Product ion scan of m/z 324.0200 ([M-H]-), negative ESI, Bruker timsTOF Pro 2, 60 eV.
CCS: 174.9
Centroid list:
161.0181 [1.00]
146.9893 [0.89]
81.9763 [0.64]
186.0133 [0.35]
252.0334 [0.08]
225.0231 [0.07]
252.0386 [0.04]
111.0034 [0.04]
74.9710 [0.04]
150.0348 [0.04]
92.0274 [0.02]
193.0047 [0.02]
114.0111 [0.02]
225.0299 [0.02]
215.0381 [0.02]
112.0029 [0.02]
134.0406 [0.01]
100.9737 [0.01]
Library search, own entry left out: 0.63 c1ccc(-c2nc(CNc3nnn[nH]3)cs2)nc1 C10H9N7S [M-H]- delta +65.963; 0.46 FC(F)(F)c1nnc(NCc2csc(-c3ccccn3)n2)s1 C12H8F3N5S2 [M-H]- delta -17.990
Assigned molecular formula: C12H9F2N5S2
What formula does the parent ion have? C12H8F2N5S2-
Which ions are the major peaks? 161.0181 C8H5N2S-, 111.0034 C4H3N2S-, 81.9763 C3NS-
Which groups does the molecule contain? pyridine; thiazole
What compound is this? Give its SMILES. c1sc(-c2ccccn2)nc1CNc1nnc(C(F)F)s1
